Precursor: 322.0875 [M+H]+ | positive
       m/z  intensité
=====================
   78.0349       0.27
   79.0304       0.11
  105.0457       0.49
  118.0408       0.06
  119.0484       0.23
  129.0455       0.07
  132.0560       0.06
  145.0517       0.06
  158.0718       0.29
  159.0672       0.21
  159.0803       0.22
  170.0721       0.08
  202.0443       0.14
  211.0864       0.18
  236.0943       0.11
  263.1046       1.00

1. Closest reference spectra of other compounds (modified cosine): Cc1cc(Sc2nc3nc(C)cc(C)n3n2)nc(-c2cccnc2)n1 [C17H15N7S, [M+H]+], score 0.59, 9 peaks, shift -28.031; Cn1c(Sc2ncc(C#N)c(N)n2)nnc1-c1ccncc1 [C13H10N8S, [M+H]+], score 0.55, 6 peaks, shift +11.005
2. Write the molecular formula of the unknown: C15H11N7S
3. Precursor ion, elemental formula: C15H12N7S+
4. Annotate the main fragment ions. 202.0443 C10H8N3S+; 170.0721 C10H8N3+; 158.0718 C9H8N3+; 78.0349 C5H4N+
5. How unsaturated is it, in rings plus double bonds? 14
6. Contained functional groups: pyridine, pyrimidine
7. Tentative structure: Cc1cc(Sc2nc3ncccn3n2)nc(-c2ccccn2)n1
8. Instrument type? Bruker timsTOF Pro 2
9. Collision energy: 60 eV
10. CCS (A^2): 256.5
